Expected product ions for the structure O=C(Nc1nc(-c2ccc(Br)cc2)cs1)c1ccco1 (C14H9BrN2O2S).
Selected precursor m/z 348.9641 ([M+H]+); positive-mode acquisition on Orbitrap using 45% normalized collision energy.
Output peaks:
95.0126 100 C5H3O2+
159.0138 7 C9H5NS+
175.0088 2
177.0245 2
202.0198 3 C10H6N2OS+
255.9431 3
280.9384 3 C10H6BrN2OS+
330.9539 17 C14H8BrN2OS+
348.9643 3 C14H10BrN2O2S+
